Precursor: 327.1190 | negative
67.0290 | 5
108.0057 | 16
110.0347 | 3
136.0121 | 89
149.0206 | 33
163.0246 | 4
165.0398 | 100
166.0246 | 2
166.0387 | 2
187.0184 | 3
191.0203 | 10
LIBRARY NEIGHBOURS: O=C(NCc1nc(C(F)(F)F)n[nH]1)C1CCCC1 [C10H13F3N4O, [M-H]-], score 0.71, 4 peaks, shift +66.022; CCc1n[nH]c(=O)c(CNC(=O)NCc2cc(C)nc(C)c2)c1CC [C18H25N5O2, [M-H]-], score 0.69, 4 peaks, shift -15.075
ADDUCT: [M-H]-
CANDIDATE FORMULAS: C23H17FO (-0.2 ppm), C13H15F3N6O (+1.0 ppm), C14H23ClF2O4 (+3.0 ppm), C18H17F5 (+3.8 ppm), C13H21ClN6S (+7.9 ppm); 60 CHNOPSFCl formulas within 10 ppm
FORMULA: C13H15F3N6O
FRAGMENTS: 191.0203 C5H2F3N4O-; 165.0398 C4H4F3N4-; 163.0246 C4H2F3N4-; 136.0121 C3HF3N3-; 67.0290 C3H3N2-
GROUPS: amide, pyrazole, trifluoromethyl
SMILES: O=C(NCc1nc(C(F)(F)F)n[nH]1)c1ccnn1C1CCCC1
NAME: 1-cyclopentyl-N-{[3-(trifluoromethyl)-1H-1,2,4-triazol-5-yl]methyl}-1H-pyrazole-5-carboxamide
INSTRUMENT: Bruker timsTOF Pro 2
COLLISION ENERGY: 60 eV
CCS: 188.0
